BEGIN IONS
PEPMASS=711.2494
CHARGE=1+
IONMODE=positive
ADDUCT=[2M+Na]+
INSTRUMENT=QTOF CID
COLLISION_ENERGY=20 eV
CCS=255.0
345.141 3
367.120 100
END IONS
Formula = C17H20N4O2S
Fragments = 367.120 C17H20N4NaO2S+
